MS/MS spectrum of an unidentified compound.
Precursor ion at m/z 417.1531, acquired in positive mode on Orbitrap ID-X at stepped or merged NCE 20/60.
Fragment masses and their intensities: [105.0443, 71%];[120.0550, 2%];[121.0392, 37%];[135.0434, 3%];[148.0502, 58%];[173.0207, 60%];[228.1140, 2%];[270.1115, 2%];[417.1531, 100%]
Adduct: [M+H]+
Formula: C21H19F3N4O2
Smiles: O=C(NC1(c2nc(-c3ccncc3)no2)CCCCC1)c1ccc(C(F)(F)F)cc1
Name: N-{1-[3-(pyridin-4-yl)-1,2,4-oxadiazol-5-yl]cyclohexyl}-4-(trifluoromethyl)benzamide
